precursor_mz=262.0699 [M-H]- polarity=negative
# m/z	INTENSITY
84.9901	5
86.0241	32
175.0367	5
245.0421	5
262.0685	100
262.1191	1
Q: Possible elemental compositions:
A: C11H12F3NO3 (+0.9 ppm), C14H14FNOS (-3.2 ppm), C9H17N3O2S2 (+3.6 ppm), C7H14N5O4P (-4.4 ppm); 13 CHNOPSFCl formulas within 5 ppm
Q: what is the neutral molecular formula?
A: C11H12F3NO3
Q: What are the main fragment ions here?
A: 245.0421 C11H8F3O3-, 86.0241 C3H4NO2-, 84.9901 CF3O-
Q: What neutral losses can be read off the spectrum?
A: H3N (ammonia) to 245.0421
Q: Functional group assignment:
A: carboxylic acid; primary amine; benzene ring; trifluoromethyl
Q: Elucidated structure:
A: CC(N)(Cc1ccc(OC(F)(F)F)cc1)C(=O)O
Q: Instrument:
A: Orbitrap ID-X
Q: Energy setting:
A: 20% (normalized)
